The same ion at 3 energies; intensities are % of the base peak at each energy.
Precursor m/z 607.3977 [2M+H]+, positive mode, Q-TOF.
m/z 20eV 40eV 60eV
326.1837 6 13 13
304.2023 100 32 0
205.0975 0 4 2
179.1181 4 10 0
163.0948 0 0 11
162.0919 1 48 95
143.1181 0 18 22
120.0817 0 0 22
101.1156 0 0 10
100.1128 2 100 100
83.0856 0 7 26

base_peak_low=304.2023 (C17H26N3O2+); base_peak_high=100.1128 (C6H14N+)
Molecular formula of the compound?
C17H25N3O2
So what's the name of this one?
N-(3-{1-[(cyclohexylcarbamoyl)amino]ethyl}phenyl)acetamide
Give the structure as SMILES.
CC(=O)Nc1cccc(C(C)NC(=O)NC2CCCCC2)c1
